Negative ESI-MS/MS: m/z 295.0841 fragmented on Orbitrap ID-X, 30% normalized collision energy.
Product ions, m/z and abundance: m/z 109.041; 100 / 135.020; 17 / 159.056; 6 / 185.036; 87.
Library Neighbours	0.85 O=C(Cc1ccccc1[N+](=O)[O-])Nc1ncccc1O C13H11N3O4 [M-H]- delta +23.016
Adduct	[M-H]-
Neutral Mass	296.0909
Formula	C15H12N4O3
Fragments	185.036 C10H5N2O2-, 159.056 C9H7N2O-, 135.020 C6H3N2O2-, 109.041 C5H5N2O-
Groups	amide; benzene ring; pyridine
Smiles	c1c[nH]c(=O)c(NC(=O)Cc2n[nH]c(=O)c3ccccc23)c1
